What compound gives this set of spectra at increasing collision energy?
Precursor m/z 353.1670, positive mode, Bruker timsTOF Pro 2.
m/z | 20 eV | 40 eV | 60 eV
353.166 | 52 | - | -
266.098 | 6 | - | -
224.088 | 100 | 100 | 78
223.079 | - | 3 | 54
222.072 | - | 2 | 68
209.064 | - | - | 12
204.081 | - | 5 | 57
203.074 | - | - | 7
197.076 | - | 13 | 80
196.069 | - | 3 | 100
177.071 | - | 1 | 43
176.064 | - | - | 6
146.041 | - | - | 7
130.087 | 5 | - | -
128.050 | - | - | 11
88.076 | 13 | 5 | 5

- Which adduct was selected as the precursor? [M+H]+
- What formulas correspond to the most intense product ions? 224.088 C15H11FN+, 223.079 C15H10FN+, 222.072 C15H9FN+, 209.064 C14H8FN+, 204.081 C15H10N+, 88.076 C4H10NO+
- Based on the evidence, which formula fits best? C21H21FN2O2
- SMILES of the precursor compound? O=C(CCc1c(-c2ccccc2)[nH]c2ccc(F)cc12)N1CC(CO)C1
